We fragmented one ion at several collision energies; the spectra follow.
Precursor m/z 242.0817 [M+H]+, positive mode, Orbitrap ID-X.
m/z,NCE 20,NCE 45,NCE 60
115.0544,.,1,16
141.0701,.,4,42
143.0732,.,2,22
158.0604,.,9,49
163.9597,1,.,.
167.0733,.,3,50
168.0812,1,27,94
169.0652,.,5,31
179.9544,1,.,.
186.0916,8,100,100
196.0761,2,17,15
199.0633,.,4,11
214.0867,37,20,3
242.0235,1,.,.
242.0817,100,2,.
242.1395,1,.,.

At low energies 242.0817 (C14H12NO3+) dominates the spectrum; 186.0916 (C12H12NO+) does so at high energies.
Q: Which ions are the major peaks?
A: 214.0867 C13H12NO2+, 199.0633 C12H9NO2+, 196.0761 C13H10NO+, 186.0916 C12H12NO+, 169.0652 C12H9O+, 168.0812 C12H10N+, 167.0733 C12H9N+, 158.0604 C10H8NO+
Q: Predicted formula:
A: C14H11NO3
Q: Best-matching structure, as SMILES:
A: CC1(C)C(=O)NC2=C1C(=O)C(=O)c1ccccc12
